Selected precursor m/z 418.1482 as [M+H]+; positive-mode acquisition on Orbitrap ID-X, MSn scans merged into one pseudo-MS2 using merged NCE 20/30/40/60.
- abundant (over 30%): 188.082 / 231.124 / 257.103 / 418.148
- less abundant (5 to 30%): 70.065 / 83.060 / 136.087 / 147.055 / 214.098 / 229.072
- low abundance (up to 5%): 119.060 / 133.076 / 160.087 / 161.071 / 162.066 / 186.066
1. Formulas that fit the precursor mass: C15H32NO6PS2 (+0.1 ppm), C20H18F3N5O2 (-0.8 ppm), C11H20F4N9O2P (-1.1 ppm), C11H24ClF4N5O5 (+1.7 ppm), C19H22F3NO6 (+2.4 ppm); 77 CHNOPSFCl formulas within 5 ppm
2. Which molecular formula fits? C20H18F3N5O2
3. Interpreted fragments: 257.103 C13H13N4O2+; 231.124 C12H15N4O+; 188.082 C10H10N3O+
4. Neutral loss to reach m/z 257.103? C7H6F3N
5. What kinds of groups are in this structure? urea, benzene ring, piperazine, furan, trifluoromethyl
6. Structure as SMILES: c1cc(-c2ccco2)nnc1N1CCN(C(=O)Nc2ccc(C(F)(F)F)cc2)CC1
